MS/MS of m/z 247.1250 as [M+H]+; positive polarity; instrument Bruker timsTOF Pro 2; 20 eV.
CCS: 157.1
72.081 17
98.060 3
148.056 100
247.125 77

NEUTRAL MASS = 246.1168
CANDIDATE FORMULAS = C14H15FN2O (+3.6 ppm), C13H20ClFO (-3.9 ppm), C14H18N2S (-5.5 ppm), C8H17F3N2O3 (-5.7 ppm), C9H15F5N2 (+8.9 ppm); 11 CHNOPSFCl formulas within 10 ppm
FORMULA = C14H15FN2O
SMILES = CC1CN(C(=O)Cc2c[nH]c3cc(F)ccc23)C1
